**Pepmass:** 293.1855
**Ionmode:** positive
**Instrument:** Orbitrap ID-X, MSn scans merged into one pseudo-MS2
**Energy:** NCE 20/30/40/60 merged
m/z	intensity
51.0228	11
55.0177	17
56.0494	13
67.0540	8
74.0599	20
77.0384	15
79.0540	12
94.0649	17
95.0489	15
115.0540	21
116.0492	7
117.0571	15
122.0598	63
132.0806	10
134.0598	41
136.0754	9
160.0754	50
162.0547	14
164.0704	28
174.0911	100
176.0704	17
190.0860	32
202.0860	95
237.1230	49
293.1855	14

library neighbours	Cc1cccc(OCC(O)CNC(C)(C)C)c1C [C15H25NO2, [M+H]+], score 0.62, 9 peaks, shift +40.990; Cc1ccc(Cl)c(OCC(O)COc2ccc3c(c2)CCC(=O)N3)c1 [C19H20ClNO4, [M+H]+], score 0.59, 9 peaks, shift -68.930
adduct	[M+H]+
candidate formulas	C14H26F2N2S (-0.9 ppm), C11H25ClN6O (+1.3 ppm), C16H24N2O3 (-1.6 ppm), C9H21FN8O2 (+3.7 ppm); 7 CHNOPSFCl formulas within 5 ppm
formula	C16H24N2O3
fragments	202.0860 C12H12NO2+; 174.0911 C11H12NO+; 122.0598 C7H8NO+
name	Carteolol
smiles	CC(C)(C)NCC(O)COc1cccc2c1CCC(=O)N2
